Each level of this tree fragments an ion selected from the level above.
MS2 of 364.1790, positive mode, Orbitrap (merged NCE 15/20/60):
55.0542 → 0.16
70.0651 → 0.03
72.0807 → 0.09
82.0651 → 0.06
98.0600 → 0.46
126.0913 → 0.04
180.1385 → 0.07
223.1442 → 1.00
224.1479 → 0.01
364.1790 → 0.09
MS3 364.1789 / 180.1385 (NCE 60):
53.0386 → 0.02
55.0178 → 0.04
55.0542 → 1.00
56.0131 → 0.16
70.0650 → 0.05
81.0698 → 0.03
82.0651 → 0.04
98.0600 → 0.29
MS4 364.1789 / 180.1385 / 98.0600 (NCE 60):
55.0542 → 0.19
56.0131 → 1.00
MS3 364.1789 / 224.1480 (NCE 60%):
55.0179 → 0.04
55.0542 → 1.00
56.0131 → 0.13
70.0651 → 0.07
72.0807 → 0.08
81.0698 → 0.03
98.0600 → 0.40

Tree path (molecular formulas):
C19H27ClN3O2+, minus C8H9ClN2O gives C11H18NO+, minus C6H10 gives C5H8NO+
1. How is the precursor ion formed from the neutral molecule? [M+H]+
2. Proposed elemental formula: C19H26ClN3O2
3. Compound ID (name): N-(5-CHLORO-2-METHYLPHENYL)-4-[2-OXO-2-(PYRROLIDIN-1-YL)ETHYL]PIPERIDINE-1-CARBOXAMIDE
4. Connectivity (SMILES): Cc1ccc(Cl)cc1NC(=O)N1CCC(CC(=O)N2CCCC2)CC1
